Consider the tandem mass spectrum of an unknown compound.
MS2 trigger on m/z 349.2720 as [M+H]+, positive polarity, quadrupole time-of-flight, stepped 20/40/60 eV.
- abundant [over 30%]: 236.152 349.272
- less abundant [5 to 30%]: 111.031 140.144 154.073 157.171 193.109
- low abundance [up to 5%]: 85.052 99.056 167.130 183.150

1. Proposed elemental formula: C18H32N6O
2. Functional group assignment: tertiary amine, urea, piperidine
3. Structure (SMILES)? CCC1CCCCN1CCNC(=O)Nc1ncn(C2CCCCC2)n1
